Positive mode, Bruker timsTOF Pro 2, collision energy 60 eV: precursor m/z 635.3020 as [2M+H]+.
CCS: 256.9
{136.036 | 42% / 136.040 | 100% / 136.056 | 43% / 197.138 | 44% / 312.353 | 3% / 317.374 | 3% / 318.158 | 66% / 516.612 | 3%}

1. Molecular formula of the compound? C15H19N5O3
2. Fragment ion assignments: 318.158 C15H20N5O3+, 136.040 C7H6NO2+
3. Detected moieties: amide; methoxy; pyridine
4. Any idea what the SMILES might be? COc1ncccc1C(=O)N(C)CC1OCCC1c1ncn[nH]1
